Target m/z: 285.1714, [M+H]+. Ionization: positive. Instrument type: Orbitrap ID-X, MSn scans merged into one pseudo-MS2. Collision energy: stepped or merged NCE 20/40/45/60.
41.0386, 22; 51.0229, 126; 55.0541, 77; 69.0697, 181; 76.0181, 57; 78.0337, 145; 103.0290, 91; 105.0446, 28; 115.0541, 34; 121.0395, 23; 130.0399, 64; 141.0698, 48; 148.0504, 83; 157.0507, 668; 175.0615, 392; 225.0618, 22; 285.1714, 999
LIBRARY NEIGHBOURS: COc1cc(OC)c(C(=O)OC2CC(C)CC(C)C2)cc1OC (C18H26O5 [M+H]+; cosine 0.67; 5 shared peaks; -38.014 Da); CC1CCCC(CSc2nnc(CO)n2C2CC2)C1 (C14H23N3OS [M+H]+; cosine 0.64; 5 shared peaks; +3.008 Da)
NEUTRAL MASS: 284.1637
CANDIDATE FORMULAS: C16H20N4O (+1.5 ppm), C8H24N6O3S (+3.7 ppm), C15H25ClN2O (-5.0 ppm); 8 CHNOPSFCl formulas within 5 ppm
FORMULA: C16H20N4O
RDBE: 9
SMILES: N#Cc1ncc2cc(CO)n(CCC3CCCCC3)c2n1
